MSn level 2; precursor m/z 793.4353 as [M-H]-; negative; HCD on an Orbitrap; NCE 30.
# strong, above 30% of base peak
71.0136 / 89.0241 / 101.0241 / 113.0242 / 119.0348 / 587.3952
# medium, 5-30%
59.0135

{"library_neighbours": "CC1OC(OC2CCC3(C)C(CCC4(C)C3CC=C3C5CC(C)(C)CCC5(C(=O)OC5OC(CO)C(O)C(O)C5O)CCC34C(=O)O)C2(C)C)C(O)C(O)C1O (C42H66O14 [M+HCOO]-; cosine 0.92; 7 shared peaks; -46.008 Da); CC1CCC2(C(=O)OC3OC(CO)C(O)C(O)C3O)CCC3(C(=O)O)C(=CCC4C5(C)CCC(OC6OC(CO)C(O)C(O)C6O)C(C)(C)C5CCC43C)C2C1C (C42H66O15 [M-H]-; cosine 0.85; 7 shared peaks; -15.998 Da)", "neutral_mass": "794.4453", "formula": "C42H66O14", "diagnostic_ions": "113.0242 = hexuronic-acid or hexose ring fragment; 59.0135 = acetate or sugar cross-ring ion", "np_class": "Terpenoids > Triterpenoids", "smiles": "CC1CCC2(C(=O)OC3OC(CO)C(O)C(O)C3O)CCC3(C(=O)O)C(=CCC4C5(C)CCC(OC6OC(C)C(O)C(O)C6O)C(C)(C)C5CCC43C)C2C1C", "name": "Quinovic acid 3-O-(6-deoxy-beta-D-glucopyranoside) 28-O-beta-D-glucopyranosyl ester", "main_family": "Rubiaceae"}
